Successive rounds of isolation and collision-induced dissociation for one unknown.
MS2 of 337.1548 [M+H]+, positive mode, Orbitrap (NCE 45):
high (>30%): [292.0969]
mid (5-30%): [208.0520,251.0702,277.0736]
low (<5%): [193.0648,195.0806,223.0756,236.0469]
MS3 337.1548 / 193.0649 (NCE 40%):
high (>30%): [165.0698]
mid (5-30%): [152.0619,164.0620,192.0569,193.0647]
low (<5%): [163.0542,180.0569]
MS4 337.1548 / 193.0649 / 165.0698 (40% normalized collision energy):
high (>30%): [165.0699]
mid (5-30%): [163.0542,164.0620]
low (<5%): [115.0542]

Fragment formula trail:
C20H21N2O3+, minus C6H12N2O2 gives C14H9O+, minus CO gives C13H9+
What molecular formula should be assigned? C20H20N2O3. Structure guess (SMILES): c1cc(N=C(C)N(C)C)ccc1C(=O)c1coc2ccc(OC)cc12.
